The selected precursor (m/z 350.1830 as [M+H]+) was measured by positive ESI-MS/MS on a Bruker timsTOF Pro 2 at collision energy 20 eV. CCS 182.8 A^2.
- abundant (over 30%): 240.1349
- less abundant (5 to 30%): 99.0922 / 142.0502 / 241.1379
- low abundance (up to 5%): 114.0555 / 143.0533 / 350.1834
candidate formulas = C16H23N5O4 (+2.1 ppm), C14H22F3N5O2 (+9.1 ppm), C12H25FN7O2P (-9.8 ppm); 34 CHNOPSFCl formulas within 10 ppm
formula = C16H23N5O4
precursor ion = C16H24N5O4+
name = 4-{2-[3-(3-cyclopropyl-1,2,4-oxadiazol-5-yl)-4-methylpiperazin-1-yl]-2-oxoethyl}morpholin-3-one
smiles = CN1CCN(C(=O)CN2CCOCC2=O)CC1c1nc(C2CC2)no1
